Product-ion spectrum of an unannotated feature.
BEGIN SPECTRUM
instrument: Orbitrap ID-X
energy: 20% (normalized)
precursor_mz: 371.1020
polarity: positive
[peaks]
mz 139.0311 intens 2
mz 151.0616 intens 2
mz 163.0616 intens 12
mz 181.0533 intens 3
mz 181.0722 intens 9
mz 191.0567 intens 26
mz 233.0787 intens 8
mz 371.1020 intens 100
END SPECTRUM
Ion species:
[M+H]+
What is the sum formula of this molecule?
C17H15ClN6O2
SMILES:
Cn1cnc2ncn(Cc3nc(CCc4ccc(Cl)cc4)no3)c(=O)c21
